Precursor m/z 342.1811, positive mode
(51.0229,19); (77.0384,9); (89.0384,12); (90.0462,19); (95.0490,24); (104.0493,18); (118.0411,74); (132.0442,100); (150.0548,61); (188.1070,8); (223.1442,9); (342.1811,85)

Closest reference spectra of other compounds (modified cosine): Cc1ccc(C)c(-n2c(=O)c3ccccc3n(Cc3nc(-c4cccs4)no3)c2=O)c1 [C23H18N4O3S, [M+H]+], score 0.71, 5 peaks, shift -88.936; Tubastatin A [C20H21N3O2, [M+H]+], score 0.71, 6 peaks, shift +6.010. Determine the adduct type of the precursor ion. [M+H]+. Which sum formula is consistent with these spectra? C19H23N3O3. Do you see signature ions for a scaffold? 77.0384 = phenyl. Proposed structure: CCCCN(Cc1ccc(C(=O)NO)cc1)C(=O)Nc1ccccc1. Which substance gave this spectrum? Nexturastat A. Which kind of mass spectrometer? Orbitrap ID-X, MSn scans merged into one pseudo-MS2. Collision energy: merged NCE 15/20/40/60.
